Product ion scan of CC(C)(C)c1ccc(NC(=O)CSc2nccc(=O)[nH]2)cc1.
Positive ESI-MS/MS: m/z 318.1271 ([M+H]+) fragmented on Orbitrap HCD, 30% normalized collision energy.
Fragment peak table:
SMALL PEAKS [≤ 5 %]: 82.0283 / 129.0114 [C4H5N2OS+] / 207.0918 / 216.1249 / 318.1241 | MID-SIZE PEAKS [5–30 %]: 141.0114 [C5H5N2OS+] / 150.1275 [C10H16N+] | BIG PEAKS [> 30 %]: 169.0065 [C6H5N2O2S+]
